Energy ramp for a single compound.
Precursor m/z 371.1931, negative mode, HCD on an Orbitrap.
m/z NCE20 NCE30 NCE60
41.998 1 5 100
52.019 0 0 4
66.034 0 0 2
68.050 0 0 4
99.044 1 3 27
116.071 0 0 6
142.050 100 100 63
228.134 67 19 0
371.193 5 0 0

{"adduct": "[M-H]-", "fragments": "228.134 C10H18N3O3-; 41.998 CNO-", "formula": "C16H28N4O6", "smiles": "CC(C)C(NC(=O)N1CCN(C(=O)NC(C(=O)O)C(C)C)CC1)C(=O)O"}
